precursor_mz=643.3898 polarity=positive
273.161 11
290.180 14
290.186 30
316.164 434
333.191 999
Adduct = [2M+Na]+
Formula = C15H26N4O3
Precursor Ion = C30H52N8NaO6+
Fragments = 333.191 C15H26N4NaO3+; 316.164 C15H23N3NaO3+
Instrument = Bruker timsTOF Pro 2
Collision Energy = 40 eV
Ccs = 249.9
